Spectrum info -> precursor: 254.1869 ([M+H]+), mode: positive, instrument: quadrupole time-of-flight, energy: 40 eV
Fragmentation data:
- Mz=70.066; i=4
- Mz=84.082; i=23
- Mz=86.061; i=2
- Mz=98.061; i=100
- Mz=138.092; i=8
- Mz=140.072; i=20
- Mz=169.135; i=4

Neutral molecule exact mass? 253.1790. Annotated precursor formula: C13H24N3O2+. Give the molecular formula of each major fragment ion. 140.072 C7H10NO2+, 138.092 C8H12NO+, 98.061 C5H8NO+, 84.082 C5H10N+, 70.066 C4H8N+. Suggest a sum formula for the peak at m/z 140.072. C7H10NO2+. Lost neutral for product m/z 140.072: C6H14N2. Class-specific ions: 84.082 = tetrahydropyridinium (piperidine type), 70.066 = pyrrolinium (proline/pyrrolidine immonium). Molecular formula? C13H23N3O2. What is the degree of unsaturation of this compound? 4. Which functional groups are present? amide; lactam; secondary amine; piperidine. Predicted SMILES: CNC1CCCN(C(=O)CCN2CCCC2=O)C1.
